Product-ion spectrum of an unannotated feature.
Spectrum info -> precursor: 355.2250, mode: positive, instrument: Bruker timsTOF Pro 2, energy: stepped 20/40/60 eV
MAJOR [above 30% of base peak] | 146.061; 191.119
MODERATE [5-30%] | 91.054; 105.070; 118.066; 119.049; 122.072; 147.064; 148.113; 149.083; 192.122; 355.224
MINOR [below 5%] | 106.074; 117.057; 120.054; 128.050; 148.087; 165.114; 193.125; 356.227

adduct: [M+H]+
formula: C19H26N6O
groups: tertiary amine, urea, benzene ring, piperazine, pyrimidine
smiles: CN(C)Cc1ccccc1CNC(=O)N1CCN(c2ncccn2)CC1
